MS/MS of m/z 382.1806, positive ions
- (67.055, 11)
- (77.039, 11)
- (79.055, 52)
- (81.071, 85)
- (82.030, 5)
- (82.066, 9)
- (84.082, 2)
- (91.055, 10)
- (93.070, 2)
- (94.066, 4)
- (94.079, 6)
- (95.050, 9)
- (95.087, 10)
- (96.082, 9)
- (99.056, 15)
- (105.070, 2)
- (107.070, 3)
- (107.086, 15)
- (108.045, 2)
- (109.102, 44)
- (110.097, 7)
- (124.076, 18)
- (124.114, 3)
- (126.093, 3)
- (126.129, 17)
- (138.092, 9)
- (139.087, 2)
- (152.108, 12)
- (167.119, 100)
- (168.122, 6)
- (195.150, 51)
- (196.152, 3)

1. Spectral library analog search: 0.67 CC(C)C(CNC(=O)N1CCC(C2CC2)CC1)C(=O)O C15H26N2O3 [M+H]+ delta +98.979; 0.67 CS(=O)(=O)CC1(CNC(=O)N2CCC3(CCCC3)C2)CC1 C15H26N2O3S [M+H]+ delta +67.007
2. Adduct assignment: [M+H]+
3. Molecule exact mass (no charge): 381.1722
4. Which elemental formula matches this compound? C18H27N3O4S
5. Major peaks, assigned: 195.150 C11H19N2O+, 167.119 C9H15N2O+, 109.102 C8H13+, 81.071 C6H9+, 79.055 C6H7+
6. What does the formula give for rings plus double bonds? 7
7. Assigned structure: CS(=O)(=O)Nc1ccc(OCCNC(=O)N2CCC3(CCC3)CC2)cc1
8. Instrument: Bruker timsTOF Pro 2
9. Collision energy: 60 eV
10. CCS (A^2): 187.2
